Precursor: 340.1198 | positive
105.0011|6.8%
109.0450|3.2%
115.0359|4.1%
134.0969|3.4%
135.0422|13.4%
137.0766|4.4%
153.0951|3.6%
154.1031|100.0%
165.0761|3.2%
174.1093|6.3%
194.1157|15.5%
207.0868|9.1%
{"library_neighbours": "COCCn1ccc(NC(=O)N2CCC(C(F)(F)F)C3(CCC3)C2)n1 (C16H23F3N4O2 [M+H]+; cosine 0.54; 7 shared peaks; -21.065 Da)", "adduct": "[M+H]+", "formula": "C14H20F3NO3S", "fragments": "194.1157 C9H15F3N+, 174.1093 C9H14F2N+, 154.1031 C9H13FN+, 135.0422 C6H6F3+, 105.0011 C3H5O2S+", "rdbe": "4", "groups": "amide, sulfone, piperidine, trifluoromethyl", "smiles": "C1N(C(=O)CS(=O)(=O)C2CC2)CCC(C(F)(F)F)C12CCC2", "name": "2-(cyclopropanesulfonyl)-1-[9-(trifluoromethyl)-6-azaspiro[3.5]nonan-6-yl]ethan-1-one", "instrument": "Bruker timsTOF Pro 2", "collision_energy": "40 eV", "ccs": "169.4"}
